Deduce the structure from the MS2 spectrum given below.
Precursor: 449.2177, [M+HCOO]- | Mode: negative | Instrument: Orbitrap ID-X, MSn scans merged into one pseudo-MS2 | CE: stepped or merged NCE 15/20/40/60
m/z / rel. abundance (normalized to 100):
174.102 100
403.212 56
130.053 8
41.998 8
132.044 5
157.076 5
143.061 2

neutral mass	404.2212
precursor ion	C25H29N4O4-
fragments	403.212 C24H27N4O2-; 174.102 C10H12N3-; 130.053 C8H6N2-
neutral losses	CH2O2 (formic acid from the adduct) to 403.212
diagnostic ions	41.998 = cyanate
formula	C24H28N4O2
rdbe	13
groups	amide, lactam, benzene ring, imidazole
smiles	CC(C)CC(C(=O)NCCCc1nc2ccccc2[nH]1)N1Cc2ccccc2C1=O
name	N-[3-(1H-benzimidazol-2-yl)propyl]-4-methyl-2-(1-oxo-1,3-dihydro-2H-isoindol-2-yl)pentanamide
